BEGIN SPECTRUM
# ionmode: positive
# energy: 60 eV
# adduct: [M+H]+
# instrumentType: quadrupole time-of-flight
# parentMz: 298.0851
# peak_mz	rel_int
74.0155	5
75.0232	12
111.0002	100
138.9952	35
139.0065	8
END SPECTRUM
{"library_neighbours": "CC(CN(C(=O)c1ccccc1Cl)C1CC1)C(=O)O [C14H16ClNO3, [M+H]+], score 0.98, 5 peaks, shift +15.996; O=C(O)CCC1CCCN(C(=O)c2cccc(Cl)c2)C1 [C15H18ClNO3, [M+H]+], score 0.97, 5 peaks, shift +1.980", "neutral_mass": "297.0768", "candidate_formulas": "C14H16ClNO4 (+3.5 ppm), C18H10F3N (+4.3 ppm), C9H13F6NO3 (-7.2 ppm), C10H20NO5PS (-7.3 ppm), C7H13ClFN7O3 (+8.7 ppm); 45 CHNOPSFCl formulas within 10 ppm", "formula": "C14H16ClNO4", "precursor_ion": "C14H17ClNO4+", "fragments": "138.9952 C7H4ClO+, 111.0002 C6H4Cl+, 75.0232 C6H3+", "smiles": "O=C(O)CN(C(=O)c1ccccc1Cl)C1CCOCC1"}
